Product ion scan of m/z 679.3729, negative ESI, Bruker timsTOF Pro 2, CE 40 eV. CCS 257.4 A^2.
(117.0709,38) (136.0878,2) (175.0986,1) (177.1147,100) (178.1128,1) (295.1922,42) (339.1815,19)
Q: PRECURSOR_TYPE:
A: [2M-H]-
Q: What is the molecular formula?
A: C19H24N4O2
Q: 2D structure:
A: O=C(O)C1(c2ccccc2)CCN(Cc2nnc3n2CCCCC3)C1
